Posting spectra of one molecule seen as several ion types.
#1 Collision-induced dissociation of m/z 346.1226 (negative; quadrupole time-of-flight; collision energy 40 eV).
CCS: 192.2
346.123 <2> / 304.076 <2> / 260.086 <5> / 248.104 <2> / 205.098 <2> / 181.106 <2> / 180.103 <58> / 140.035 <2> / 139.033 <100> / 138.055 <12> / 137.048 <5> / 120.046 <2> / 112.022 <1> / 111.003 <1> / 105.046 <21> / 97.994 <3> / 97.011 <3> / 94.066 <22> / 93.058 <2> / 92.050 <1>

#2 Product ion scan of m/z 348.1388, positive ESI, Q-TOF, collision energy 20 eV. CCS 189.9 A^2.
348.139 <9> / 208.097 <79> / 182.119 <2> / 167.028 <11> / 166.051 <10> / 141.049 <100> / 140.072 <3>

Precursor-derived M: 347.1299 from 346.1226 as [M-H]-; 347.1315 from 348.1388 as [M+H]+.
FORMULA: C17H21N3O3S
FRAGMENTS: from the [M-H]- precursor, 180.103 C10H14NO2-, 139.033 C6H7N2S-, 138.055 C7H8NO2-, 105.046 C6H5N2-, 94.066 C6H8N-
SMILES: Cc1[nH]c(C(=O)Nc2nc(C3CC3)cs2)c(C)c1C(=O)OC(C)C
